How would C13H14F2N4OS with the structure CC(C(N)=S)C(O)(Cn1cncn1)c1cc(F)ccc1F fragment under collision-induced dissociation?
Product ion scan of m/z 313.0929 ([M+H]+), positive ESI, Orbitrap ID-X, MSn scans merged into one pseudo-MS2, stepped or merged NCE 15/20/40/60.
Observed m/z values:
mz,intensity
46.9950,4
56.0494,39
57.0134,5
63.0228,13
70.0398,3
70.9949,3
82.0399,4
101.0196,5
107.0290,4
127.0352,62
131.0302,3
141.0146,27
141.0256,9
155.0301,7
171.0074,11
189.0180,24
210.0726,4
224.0631,54
244.0603,100
313.0929,9
